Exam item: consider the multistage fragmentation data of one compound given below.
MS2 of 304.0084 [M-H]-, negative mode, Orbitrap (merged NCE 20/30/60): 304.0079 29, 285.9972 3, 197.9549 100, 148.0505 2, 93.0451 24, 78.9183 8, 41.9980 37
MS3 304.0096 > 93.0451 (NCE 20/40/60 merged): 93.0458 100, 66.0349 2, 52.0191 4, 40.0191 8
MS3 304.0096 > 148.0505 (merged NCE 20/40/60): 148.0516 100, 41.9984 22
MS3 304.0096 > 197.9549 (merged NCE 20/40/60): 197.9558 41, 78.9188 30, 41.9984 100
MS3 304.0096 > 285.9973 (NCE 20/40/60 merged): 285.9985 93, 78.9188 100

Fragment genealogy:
C13H11BrN3O- -(C8H6BrNO)-> C5H5N2-
C13H11BrN3O- -(C6H5Br)-> C7H6N3O-
C13H11BrN3O- -(C6H6N2)-> C7H5BrNO-
C13H11BrN3O- -(H2O)-> C13H9BrN3-
{"formula": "C13H12BrN3O", "smiles": "O=C(c1ccc(Br)cc1)N1CCc2nc[nH]c2C1"}
